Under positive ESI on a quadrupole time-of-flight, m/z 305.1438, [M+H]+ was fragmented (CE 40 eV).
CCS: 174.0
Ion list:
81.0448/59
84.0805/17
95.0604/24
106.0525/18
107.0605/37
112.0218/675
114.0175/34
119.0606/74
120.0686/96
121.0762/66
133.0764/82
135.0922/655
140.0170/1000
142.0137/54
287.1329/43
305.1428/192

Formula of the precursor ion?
C15H21N4OS+
Fragment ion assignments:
140.0170 C6H6NOS+, 135.0922 C8H11N2+, 133.0764 C8H9N2+, 121.0762 C7H9N2+, 120.0686 C7H8N2+, 119.0606 C7H7N2+, 112.0218 C5H6NS+, 81.0448 C4H5N2+
MolecularFormula:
C15H20N4OS
Index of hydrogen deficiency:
8
What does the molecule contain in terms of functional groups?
amide; imidazole; thiazole
Structure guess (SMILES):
CCc1ncc(C(=O)N(C)CC2CCc3nccn3C2)s1
